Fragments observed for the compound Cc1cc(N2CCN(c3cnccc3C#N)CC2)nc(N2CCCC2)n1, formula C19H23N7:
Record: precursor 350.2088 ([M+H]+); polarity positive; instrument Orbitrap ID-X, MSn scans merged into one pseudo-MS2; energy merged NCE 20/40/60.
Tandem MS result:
mz 55.0290 intensity 9
mz 66.0337 intensity 13
mz 67.0289 intensity 9
mz 79.0289 intensity 7
mz 107.0602 intensity 4
mz 120.0554 intensity 5
mz 121.0759 intensity 6
mz 134.0711 intensity 9
mz 136.0868 intensity 6
mz 146.0710 intensity 10
mz 162.1024 intensity 20
mz 163.0977 intensity 42
mz 175.0978 intensity 12
mz 203.1290 intensity 26
mz 205.1447 intensity 55
mz 350.2083 intensity 100
